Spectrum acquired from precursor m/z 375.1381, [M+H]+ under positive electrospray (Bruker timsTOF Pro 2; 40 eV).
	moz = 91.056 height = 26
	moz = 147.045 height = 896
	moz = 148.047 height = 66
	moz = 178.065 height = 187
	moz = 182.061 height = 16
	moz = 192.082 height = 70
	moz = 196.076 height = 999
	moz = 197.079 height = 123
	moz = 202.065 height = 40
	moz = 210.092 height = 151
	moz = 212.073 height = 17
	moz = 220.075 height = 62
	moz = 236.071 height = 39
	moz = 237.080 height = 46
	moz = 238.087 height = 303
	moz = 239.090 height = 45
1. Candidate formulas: C19H22N2O4S (+2.1 ppm), C14H20F2N6O2S (-7.6 ppm), C23H14N6 (+7.6 ppm), C12H27N2O7PS (+8.5 ppm), C16H24ClFN4OS (-9.4 ppm); 116 CHNOPSFCl formulas within 10 ppm
2. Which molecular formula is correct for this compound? C19H22N2O4S
3. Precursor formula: C19H23N2O4S+
4. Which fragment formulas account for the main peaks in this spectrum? 238.087 C15H12NO2+; 196.076 C13H10NO+; 147.045 C9H7O2+
5. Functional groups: amide, sulfonamide, benzene ring
6. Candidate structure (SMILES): CC(C)(C)NS(=O)(=O)c1cccc(NC(=O)c2ccc3c(c2)CCO3)c1
